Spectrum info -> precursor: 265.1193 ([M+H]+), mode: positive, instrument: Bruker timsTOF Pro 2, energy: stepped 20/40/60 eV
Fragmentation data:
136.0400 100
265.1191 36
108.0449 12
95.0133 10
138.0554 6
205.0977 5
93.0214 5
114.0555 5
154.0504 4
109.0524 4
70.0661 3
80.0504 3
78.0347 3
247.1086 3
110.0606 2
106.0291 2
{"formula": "C13H16N2O4", "smiles": "N1(C(=O)c2ccc(OC)nc2)CCCC1CC(=O)O"}
